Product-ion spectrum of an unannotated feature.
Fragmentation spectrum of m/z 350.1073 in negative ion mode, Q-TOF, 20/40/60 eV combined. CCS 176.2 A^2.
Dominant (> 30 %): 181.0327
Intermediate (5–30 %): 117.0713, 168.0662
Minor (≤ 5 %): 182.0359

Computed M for [M-H]-: 350.1073 + 1.0073 = 351.1146
Accurate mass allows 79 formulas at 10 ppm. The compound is C17H21NO5S (+1.5 ppm, 8 rings plus double bonds).
Fragment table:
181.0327 C9H9O2S-, loss of C8H11NO3
168.0662 C8H10NO3-, loss of C9H10O2S
117.0713 C9H9-, loss of C8H11NO5S
For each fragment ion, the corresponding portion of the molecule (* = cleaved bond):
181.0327 *S(=O)(=O)c1ccc2c(c1)CCC2
168.0662 *CCC(=O)N1CCCC1C(=O)O
117.0713 *c1ccc2c(c1)CCC2
Formula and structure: C17H21NO5S; O=C(O)C1CCCN1C(=O)CCS(=O)(=O)c1ccc2c(c1)CCC2
